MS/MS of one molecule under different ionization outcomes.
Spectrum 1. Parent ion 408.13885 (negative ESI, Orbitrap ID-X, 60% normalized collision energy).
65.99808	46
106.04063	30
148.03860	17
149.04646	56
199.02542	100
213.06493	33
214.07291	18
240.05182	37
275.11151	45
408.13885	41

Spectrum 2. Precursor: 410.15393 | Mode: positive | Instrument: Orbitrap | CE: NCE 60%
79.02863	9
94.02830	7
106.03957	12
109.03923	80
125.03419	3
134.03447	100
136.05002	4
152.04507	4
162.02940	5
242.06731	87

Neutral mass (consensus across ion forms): 409.1461 from 408.13885 as [M-H]-, 409.1467 from 410.15393 as [M+H]+
1. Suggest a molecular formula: C17H18F3N7O2
2. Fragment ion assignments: from the [M+H]+ precursor, 242.06731 C11H8N5O2+; 134.03447 C6H4N3O+; 109.03923 C5H5N2O+; 106.03957 C5H4N3+; 79.02863 C4H3N2+
3. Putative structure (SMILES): Cc1c(C(=O)N2CCN(CC(F)(F)F)CC2)cnn1-c1nn2cccc2c(=O)[nH]1
